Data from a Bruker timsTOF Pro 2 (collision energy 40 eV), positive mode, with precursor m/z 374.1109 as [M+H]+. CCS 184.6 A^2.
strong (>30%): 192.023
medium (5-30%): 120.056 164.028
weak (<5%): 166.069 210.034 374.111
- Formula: C17H19N5OS2
- Assigned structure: Cc1cnc(C2CCN(C(=O)c3csc(-c4cnn(C)c4)n3)CC2)s1
